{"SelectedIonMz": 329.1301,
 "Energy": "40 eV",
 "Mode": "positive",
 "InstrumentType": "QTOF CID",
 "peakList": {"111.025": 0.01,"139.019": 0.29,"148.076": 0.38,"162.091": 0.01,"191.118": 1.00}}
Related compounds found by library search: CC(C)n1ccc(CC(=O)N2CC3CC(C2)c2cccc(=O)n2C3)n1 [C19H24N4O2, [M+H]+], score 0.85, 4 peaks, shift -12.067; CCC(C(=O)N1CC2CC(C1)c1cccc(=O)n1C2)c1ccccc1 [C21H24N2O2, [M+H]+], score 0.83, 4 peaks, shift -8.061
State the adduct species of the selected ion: [M+H]+
Determine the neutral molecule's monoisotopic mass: 328.1223
Which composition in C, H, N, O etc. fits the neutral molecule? C18H17FN2O3
Any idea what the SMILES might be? O=C(c1ccc(F)cc1O)N1CC2CC(C1)c1cccc(=O)n1C2
